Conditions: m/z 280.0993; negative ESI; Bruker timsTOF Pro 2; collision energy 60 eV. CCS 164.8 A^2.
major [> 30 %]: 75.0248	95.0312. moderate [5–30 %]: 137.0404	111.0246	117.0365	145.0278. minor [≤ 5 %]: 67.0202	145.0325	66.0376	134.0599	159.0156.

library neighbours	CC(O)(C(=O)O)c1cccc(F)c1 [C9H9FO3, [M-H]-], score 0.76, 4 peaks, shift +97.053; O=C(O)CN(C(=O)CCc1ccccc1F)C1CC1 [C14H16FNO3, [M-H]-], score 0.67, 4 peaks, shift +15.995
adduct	[M-H]-
formula	C14H16FNO4
smiles	OC(=O)C1CC1C(=O)NC(C)c1c(F)cccc1OC
